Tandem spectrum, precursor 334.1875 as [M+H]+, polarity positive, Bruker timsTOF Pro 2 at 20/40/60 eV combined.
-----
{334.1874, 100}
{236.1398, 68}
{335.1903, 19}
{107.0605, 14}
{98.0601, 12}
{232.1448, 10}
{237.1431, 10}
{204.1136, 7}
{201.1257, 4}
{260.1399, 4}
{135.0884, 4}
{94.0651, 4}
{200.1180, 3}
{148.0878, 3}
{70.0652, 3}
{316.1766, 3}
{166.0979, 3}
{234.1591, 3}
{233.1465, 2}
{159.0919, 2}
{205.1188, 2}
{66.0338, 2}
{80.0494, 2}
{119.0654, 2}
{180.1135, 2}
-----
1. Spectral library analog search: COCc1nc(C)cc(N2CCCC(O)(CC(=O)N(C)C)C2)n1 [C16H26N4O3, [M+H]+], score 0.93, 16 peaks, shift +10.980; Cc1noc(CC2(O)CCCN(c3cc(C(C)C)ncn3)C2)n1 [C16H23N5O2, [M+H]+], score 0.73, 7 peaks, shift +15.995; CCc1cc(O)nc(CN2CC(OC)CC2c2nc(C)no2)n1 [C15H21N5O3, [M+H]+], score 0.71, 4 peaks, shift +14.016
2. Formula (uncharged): C16H23N5O3
3. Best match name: 1-[2-(methoxymethyl)-6-methylpyrimidin-4-yl]-3-[(3-methyl-1,2,4-oxadiazol-5-yl)methyl]piperidin-3-ol
4. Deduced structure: COCc1nc(C)cc(N2CCCC(O)(Cc3nc(C)no3)C2)n1
